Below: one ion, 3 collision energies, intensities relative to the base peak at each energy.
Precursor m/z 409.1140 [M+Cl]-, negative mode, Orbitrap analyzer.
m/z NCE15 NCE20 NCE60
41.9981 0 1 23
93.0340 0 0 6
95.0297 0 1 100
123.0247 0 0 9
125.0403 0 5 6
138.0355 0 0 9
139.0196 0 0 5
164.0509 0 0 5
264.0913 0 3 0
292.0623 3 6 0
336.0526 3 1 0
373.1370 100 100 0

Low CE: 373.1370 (C20H19F2N2O3-) most intense. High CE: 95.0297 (C6H4F-) most intense.
1. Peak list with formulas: 373.1370 C20H19F2N2O3-, 95.0297 C6H4F-, 41.9981 CNO-
2. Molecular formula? C20H20F2N2O3
3. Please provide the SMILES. O=C(NOCc1ccc(F)cc1)C1CCCN(C(=O)c2ccc(F)cc2)C1
